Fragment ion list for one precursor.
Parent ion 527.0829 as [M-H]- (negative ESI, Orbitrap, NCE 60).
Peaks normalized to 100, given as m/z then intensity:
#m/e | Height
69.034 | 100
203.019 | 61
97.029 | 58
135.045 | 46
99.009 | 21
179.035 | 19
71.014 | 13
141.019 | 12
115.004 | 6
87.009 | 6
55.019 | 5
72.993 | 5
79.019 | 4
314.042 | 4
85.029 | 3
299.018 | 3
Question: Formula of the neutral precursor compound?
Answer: C25H20O13
Question: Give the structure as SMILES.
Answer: O=C(C=Cc1ccc(O)c(O)c1)OC1C=C(C(=O)O)OC(C(=O)O)C1OC(=O)C=Cc1ccc(O)c(O)c1
Question: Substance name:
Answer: (2S,3R,4R)-3,4-bis[[(E)-3-(3,4-dihydroxyphenyl)prop-2-enoyl]oxy]-3,4-dihydro-2H-pyran-2,6-dicarboxylic acid
Question: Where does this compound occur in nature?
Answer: Ipomoea batatas
